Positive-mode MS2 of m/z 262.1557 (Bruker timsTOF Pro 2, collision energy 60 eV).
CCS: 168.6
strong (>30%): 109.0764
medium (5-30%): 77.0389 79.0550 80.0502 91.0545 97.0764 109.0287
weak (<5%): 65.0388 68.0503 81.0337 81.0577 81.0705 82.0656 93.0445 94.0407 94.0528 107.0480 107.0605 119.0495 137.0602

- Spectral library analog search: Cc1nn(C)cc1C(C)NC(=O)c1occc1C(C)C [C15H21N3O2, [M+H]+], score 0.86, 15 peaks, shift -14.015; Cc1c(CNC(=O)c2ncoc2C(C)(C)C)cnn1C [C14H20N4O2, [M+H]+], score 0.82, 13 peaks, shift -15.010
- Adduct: [M+H]+
- Empirical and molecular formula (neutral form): C14H19N3O2
- Which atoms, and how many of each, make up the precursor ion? C14H20N3O2+
- What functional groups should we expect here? amide; furan; pyrazole
- Resolved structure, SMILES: Cc1c(CNC(=O)c2occc2C(C)C)cnn1C
